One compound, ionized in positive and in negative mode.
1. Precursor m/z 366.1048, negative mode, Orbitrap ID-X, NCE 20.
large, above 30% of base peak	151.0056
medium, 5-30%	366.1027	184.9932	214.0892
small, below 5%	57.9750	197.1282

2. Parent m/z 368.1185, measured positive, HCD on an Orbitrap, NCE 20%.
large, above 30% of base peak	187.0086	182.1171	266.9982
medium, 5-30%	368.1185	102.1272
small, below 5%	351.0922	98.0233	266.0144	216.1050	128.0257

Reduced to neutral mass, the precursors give 367.1121 from 366.1048 as [M-H]-; 367.1112 from 368.1185 as [M+H]+.
formula	C17H22ClN3O2S
smiles	CCCCCCNC(=O)CC1SC(Nc2ccc(Cl)cc2)=NC1=O
